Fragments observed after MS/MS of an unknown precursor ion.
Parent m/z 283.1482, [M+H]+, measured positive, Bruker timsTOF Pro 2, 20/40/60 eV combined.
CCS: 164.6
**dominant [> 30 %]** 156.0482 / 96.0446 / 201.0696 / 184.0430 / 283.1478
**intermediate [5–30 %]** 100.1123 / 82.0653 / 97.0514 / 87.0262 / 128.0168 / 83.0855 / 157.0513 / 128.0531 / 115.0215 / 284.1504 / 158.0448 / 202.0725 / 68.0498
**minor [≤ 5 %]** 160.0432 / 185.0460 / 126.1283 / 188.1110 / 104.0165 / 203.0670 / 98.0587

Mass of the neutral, [M+H]+ basis: 283.1482 - 1.0073 = 282.1409 Da
Formula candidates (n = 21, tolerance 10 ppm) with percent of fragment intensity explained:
C7H22N8S2 +0.1 ppm, 40%
C12H16F2N6 +1.7 ppm, 40%
C14H22N2O2S +2.6 ppm, 88%
C9H23ClN6S +5.6 ppm, 65%
C7H19FN8OS +8.0 ppm, 69%
For C14H22N2O2S, m/z 126.1283 corresponds to C8H16N+; C7H19FN8OS offers no such fragment.
Assigned: C14H22N2O2S; ppm error +2.6; rings + double bonds 5.
Given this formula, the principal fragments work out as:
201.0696 C8H13N2O2S+, loss of C6H10
184.0430 C8H10NO2S+, loss of C6H13N
156.0482 C7H10NOS+, loss of C7H13NO
100.1123 C6H14N+, loss of C8H9NO2S
96.0446 C5H6NO+, loss of C9H17NOS
87.0262 C4H7S+, loss of C10H16N2O2
82.0653 C5H8N+, loss of C9H15NO2S
We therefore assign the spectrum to Cc1cc(CSC(C)C(=O)NC2CCCCC2)on1, a compound of formula C14H22N2O2S.
